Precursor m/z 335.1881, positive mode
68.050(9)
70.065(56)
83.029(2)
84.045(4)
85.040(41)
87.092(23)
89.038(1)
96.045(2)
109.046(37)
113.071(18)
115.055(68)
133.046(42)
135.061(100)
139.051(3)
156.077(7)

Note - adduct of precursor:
[M+H]+
Give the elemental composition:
C17H23FN4O2
Which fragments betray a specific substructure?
109.046 = fluorobenzyl; 70.065 = pyrrolinium (proline/pyrrolidine immonium)
Structural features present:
urea; benzene ring; pyrrolidine; aryl fluoride
Molecular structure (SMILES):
CCNC(=O)N1CCC(NC(=O)NC2CCc3ccc(F)cc32)C1
Compound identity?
N-ethyl-3-{[(6-fluoro-2,3-dihydro-1H-inden-1-yl)carbamoyl]amino}pyrrolidine-1-carboxamide
Instrument:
Bruker timsTOF Pro 2
CE:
60 eV
CCS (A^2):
177.6
